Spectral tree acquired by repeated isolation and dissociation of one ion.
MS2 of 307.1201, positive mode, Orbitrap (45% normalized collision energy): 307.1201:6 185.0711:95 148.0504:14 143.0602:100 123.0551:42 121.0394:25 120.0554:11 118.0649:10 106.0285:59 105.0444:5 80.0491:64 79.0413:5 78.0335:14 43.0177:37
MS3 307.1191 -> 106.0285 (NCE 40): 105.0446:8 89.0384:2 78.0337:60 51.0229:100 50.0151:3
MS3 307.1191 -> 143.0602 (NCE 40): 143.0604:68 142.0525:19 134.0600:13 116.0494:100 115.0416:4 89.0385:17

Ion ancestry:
C17H15N4O2+ -(C11H11N3O)-> C6H4NO+
C17H15N4O2+ -(C8H8N2O2)-> C9H7N2+
1. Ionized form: [M+H]+
2. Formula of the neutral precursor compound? C17H14N4O2
3. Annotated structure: CC(=O)c1ccc2[nH]cc(C=NNC(=O)c3ccncc3)c2c1
